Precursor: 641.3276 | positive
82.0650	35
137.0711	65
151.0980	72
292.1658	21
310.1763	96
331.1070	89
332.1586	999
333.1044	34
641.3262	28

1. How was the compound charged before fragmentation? [2M+Na]+
2. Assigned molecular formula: C15H23N3O4
3. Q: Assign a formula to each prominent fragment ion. 332.1586 C15H23N3NaO4+, 137.0711 C7H9N2O+, 82.0650 C5H8N+
4. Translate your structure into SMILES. CC(C)n1ccc(C(=O)NCC2(CC(=O)O)CCOCC2)n1
5. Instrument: Bruker timsTOF Pro 2
6. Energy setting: 20/40/60 eV combined
7. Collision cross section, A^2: 259.3
